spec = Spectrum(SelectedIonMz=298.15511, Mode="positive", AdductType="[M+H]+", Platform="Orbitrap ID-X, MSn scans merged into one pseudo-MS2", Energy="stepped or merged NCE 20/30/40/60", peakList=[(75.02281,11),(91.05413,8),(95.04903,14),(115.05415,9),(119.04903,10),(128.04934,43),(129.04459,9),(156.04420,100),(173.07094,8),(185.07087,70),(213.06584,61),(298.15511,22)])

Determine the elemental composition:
C17H19N3O2
SMILES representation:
CN(CC1CC1)C(=O)Cn1ccc(-c2ccccc2)nc1=O
